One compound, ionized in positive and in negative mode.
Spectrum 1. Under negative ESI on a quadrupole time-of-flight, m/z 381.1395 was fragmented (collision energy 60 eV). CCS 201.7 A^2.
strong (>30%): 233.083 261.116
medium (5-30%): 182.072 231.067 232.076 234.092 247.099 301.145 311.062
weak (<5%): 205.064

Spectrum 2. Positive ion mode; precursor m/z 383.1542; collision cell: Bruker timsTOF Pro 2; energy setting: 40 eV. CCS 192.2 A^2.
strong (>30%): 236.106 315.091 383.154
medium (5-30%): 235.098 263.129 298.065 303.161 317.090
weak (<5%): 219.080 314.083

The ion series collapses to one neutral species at 382.1468 from 381.1395 as [M-H]-, 382.1469 from 383.1542 as [M+H]+.
1. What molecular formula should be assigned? C20H22N4O2S
2. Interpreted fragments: from the [M-H]- precursor, 311.062 C15H11N4O2S-; 301.145 C19H17N4-; 261.116 C16H13N4-; 247.099 C15H11N4-; 233.083 C14H9N4-
3. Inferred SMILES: CS(=O)(=O)c1ccc2ncnc(Nc3cccc(NC4CCCC4)c3)c2c1
